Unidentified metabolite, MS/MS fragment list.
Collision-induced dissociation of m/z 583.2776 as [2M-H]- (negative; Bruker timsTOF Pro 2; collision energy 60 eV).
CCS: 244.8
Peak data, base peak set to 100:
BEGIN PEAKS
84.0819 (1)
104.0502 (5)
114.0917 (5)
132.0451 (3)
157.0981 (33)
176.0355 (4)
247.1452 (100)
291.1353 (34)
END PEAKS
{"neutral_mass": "292.1423", "precursor_ion": "C30H39N4O8-", "fragments": "291.1353 C15H19N2O4-, 247.1452 C14H19N2O2-, 157.0981 C7H13N2O2-", "formula": "C15H20N2O4", "rdbe": "7", "groups": "carboxylic acid, urea, benzene ring, morpholine", "smiles": "CC1OCCN(C(=O)NCc2ccc(C(=O)O)cc2)C1C"}
